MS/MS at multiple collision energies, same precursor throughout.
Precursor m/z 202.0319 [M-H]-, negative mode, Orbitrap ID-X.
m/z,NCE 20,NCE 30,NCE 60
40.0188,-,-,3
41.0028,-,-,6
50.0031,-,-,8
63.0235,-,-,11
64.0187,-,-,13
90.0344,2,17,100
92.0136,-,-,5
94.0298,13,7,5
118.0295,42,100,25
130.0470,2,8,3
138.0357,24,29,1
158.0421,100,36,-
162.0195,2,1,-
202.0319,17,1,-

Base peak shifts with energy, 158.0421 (C7H6F2NO-) first, then 90.0344 (C6H4N-) at the top of the ramp.
FRAGMENTS: 158.0421 C7H6F2NO-, 138.0357 C7H5FNO-, 118.0295 C7H4NO-, 94.0298 C5H4NO-, 90.0344 C6H4N-, 64.0187 C4H2N-
FORMULA: C8H7F2NO3
SMILES: O=C(O)c1ccn(CC(F)F)c(=O)c1
